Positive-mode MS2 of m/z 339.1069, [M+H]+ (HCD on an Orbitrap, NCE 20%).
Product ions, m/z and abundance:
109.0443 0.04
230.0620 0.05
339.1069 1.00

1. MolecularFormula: C18H15FN4S
2. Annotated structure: Cn1c(SCc2ccc(F)cc2)nnc1-c1c[nH]c2ccccc12
